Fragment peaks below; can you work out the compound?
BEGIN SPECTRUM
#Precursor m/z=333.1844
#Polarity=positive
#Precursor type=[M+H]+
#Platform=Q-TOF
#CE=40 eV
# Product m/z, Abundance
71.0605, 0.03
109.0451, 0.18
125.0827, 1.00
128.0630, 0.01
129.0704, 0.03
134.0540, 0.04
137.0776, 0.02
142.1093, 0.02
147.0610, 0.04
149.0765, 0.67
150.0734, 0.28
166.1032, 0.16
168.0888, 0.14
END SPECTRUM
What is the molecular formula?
C16H21FN6O
Compound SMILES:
CC1c2ccc(F)cc2CCN1C(=O)NCc1nnc(N(C)C)[nH]1
